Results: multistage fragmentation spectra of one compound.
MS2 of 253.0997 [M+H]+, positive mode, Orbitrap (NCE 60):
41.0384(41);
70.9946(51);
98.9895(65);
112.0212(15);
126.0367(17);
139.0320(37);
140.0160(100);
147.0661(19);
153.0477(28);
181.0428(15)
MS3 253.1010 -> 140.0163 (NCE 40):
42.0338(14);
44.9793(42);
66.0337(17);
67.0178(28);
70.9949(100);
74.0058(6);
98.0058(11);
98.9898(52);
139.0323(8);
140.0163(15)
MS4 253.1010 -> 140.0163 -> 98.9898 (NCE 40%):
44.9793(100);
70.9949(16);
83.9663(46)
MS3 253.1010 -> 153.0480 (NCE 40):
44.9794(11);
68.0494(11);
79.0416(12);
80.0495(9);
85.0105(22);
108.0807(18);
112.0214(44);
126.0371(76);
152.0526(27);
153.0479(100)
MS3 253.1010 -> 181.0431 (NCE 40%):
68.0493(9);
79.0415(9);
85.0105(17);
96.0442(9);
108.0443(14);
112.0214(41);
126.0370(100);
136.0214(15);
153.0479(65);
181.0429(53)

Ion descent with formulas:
C12H17N2O2S+ -(C6H11NO)-> C6H6NOS+ -(C2H3N)-> C4H3OS+
C12H17N2O2S+ -(C5H8O2)-> C7H9N2S+
C12H17N2O2S+ -(C4H8O)-> C8H9N2OS+
What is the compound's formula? C12H16N2O2S. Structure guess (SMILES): Cc1nsc(C)c1C(=O)N(C1CC1)C1COC1.
